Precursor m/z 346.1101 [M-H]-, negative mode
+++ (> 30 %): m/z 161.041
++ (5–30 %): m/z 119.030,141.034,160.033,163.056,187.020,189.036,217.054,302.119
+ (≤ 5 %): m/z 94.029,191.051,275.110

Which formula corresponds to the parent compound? C18H18FNO5
Which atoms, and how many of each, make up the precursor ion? C18H17FNO5-
Candidate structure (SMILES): O=C(NC(C(=O)O)C1CCCOC1)c1ccc(-c2ccc(F)cc2)o1
State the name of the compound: 2-{[5-(4-fluorophenyl)furan-2-yl]formamido}-2-(oxan-3-yl)acetic acid
Instrument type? Bruker timsTOF Pro 2
Collision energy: 40 eV
CCS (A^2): 188.4
